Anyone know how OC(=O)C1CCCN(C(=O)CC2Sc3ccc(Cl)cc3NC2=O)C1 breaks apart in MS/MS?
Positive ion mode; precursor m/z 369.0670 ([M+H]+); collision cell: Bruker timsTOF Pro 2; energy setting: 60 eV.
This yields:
+++ over 30%: 169.9832 / 197.9780. ++ 5 to 30%: 84.0813 / 112.0761 / 183.9990 / 193.9833 / 221.9777. + up to 5%: 134.0058 / 151.0185.
